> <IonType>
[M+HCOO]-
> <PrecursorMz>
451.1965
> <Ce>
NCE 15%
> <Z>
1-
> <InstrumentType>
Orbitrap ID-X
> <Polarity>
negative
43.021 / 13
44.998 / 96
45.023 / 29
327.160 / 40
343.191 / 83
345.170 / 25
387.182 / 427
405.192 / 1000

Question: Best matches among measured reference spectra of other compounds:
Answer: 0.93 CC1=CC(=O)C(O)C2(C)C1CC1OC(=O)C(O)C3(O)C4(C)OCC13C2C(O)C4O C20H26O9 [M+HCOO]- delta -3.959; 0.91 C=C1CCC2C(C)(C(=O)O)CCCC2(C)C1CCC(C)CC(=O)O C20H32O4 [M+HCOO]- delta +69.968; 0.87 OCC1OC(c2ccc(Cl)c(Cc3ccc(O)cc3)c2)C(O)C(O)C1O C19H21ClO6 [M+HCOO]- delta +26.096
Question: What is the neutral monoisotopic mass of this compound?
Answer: 406.1992
Question: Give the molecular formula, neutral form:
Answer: C22H30O7
Question: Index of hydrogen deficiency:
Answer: 8
Question: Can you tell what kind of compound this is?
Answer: Lipids and lipid-like molecules > Prenol lipids
Question: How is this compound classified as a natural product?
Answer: Terpenoids; Diterpenoids
Question: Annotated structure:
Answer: C=C1C(=O)C23C(O)C1CCC2C12COC3(O)C(O)C1C(C)(C)CCC2OC(C)=O
Question: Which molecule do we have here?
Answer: Lasiokaurin
Question: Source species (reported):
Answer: Isodon longitubus, Isodon rugosus, Isodon rubescens, Isodon serra, among others
